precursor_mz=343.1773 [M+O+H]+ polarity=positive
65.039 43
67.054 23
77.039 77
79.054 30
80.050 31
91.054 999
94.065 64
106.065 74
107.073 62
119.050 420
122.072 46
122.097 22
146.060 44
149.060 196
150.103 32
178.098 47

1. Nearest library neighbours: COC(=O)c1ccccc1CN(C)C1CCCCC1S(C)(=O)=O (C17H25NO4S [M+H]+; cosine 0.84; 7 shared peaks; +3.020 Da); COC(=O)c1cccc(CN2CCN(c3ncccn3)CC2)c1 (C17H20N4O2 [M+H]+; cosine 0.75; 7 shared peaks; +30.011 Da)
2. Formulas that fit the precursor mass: C18H22N4O2 (+2.6 ppm), C13H22F4N4O (+6.5 ppm), C13H20F2N8 (-8.6 ppm), C12H27ClN4O4 (+9.3 ppm); 33 CHNOPSFCl formulas within 10 ppm
3. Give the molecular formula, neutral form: C18H22N4O2
4. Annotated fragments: 149.060 C9H9O2+; 119.050 C8H7O+; 91.054 C7H7+
5. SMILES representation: CCNc1cc2c(nn1)CCN(C(=O)c1ccccc1COC)C2
6. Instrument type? Bruker timsTOF Pro 2
7. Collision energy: 60 eV
8. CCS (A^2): 184.1
